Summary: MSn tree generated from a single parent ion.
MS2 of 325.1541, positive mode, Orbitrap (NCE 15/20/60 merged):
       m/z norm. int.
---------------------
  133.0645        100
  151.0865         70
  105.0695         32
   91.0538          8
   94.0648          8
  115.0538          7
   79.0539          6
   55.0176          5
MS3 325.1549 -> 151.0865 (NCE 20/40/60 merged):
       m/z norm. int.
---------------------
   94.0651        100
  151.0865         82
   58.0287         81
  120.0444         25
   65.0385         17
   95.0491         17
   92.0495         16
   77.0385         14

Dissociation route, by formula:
C19H21N2O3+ -(C11H10O2)-> C8H11N2O+
adduct: [M+H]+
formula: C19H20N2O3
smiles: CNC(=O)c1cccc(NC(=O)CC2OCCc3ccccc32)c1
